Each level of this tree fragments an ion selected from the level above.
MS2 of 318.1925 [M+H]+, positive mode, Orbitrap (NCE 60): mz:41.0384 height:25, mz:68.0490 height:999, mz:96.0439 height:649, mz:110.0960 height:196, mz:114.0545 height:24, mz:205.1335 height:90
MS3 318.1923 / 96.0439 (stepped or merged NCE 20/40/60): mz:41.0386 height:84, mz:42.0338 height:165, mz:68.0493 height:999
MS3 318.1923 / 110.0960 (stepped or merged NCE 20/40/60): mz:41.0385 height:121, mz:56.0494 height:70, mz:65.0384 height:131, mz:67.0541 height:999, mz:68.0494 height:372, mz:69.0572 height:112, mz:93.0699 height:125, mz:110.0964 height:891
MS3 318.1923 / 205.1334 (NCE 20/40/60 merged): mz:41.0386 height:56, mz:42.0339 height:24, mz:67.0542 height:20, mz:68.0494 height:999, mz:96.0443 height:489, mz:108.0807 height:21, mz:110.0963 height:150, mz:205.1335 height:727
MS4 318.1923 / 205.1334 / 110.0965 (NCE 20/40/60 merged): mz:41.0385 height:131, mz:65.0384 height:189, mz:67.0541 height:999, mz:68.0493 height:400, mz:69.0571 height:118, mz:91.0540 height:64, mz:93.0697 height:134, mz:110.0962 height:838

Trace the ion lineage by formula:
C16H24N5O2+, minus C11H18N4O gives C5H6NO+
C16H24N5O2+, minus C9H12N4O2 gives C7H12N+
C16H24N5O2+, minus C4H7N3O gives C12H17N2O+, minus C5H5NO gives C7H12N+
FORMULA	C16H23N5O2
SMILES	n1nn(C2CC3CCC(C2)N3Cc2coc(C)n2)cc1COC
